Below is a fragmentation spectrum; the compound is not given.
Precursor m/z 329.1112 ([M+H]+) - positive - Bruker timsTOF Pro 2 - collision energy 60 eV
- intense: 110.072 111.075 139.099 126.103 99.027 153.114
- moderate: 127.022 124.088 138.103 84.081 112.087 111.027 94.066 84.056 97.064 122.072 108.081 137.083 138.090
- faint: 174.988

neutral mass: 328.1028
precursor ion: C13H21N4O2S2+
fragments: 153.114 C7H13N4+, 139.099 C6H11N4+, 138.103 C7H12N3+, 126.103 C6H12N3+, 124.088 C6H10N3+, 112.087 C5H10N3+, 110.072 C5H8N3+, 99.027 C5H7S+
formula: C13H20N4O2S2
rdbe: 6
groups: sulfonamide, thiophene
smiles: Cc1cc(S(=O)(=O)NCc2nnc(C(C)C)n2C)sc1C
